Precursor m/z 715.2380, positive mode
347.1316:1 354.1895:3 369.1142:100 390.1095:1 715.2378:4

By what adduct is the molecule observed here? [2M+Na]+
Which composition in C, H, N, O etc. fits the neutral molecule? C17H16F2N4O2
Which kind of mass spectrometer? Bruker timsTOF Pro 2
Collision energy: 20 eV
CCS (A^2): 259.3
